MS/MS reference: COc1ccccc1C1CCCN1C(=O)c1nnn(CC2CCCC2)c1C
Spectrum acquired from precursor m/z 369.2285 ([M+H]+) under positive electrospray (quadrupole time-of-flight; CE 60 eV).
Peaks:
77.039; 140 <C6H5+> / 79.055; 121 <C6H7+> / 83.086; 1000 <C6H11+> / 91.055; 955 <C7H7+> / 103.055; 176 <C8H7+> / 105.071; 220 <C8H9+> /
107.050; 186 <C7H7O+> / 121.066; 469 <C8H9O+> / 128.063; 199 <C10H8+> / 129.071; 205 <C10H9+> / 130.077; 136 <C10H10+> / 131.050; 422 <C9H7O+> /
145.066; 137 <C10H9O+> / 146.074; 533 <C8H8N3+> / 161.095; 194
CCS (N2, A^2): 192.5
